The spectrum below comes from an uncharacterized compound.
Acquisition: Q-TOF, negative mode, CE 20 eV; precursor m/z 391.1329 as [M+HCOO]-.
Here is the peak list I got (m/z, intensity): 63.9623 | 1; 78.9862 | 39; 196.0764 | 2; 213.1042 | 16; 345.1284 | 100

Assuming [M+HCOO]-, what neutral mass results? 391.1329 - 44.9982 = 346.1347 Da.
Accurate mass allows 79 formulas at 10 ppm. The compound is C18H22N2O3S (-1.2 ppm, 9 rings plus double bonds).
Candidate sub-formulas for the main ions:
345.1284 C18H21N2O3S-, loss of formic acid from the adduct (CH2O2)
213.1042 C13H13N2O-, loss of C6H10O4S
78.9862 CH3O2S-, loss of C18H20N2O3
Structure: CC(NC(=O)N1CCC(S(C)(=O)=O)C1)c1ccc2ccccc2c1 (C18H22N2O3S).
